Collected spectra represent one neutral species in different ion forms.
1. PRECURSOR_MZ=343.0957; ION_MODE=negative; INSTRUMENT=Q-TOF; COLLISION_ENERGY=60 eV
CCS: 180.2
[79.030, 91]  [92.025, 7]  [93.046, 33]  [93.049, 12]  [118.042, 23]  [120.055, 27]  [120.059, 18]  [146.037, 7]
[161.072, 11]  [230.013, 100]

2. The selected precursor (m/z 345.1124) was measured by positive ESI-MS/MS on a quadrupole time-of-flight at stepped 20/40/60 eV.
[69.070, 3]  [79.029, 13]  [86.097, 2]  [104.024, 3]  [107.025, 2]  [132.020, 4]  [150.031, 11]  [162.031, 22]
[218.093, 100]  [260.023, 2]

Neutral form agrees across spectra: 344.1030 from 343.0957 as [M-H]-; 344.1051 from 345.1124 as [M+H]+.
Determine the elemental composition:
C17H17ClN4O2
Peak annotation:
from the [M-H]- precursor, 230.013 C11H5ClN3O-, 161.072 C9H9N2O-, 118.042 C6H4N3-, 93.046 C5H5N2-, 79.030 C4H3N2-
Which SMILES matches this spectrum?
CC1CCN(C(=O)c2nccnc2C(=O)Nc2ccc(Cl)cc2)C1
